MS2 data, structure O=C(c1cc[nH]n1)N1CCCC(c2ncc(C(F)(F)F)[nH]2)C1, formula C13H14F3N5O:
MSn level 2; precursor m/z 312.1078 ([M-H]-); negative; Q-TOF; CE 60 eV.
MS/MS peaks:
Ion at 218.091, int. 100
Ion at 148.025, int. 23
Ion at 198.085, int. 20
Ion at 142.035, int. 18
Ion at 178.078, int. 16
Ion at 161.033, int. 15
Ion at 158.072, int. 13
Ion at 92.025, int. 12
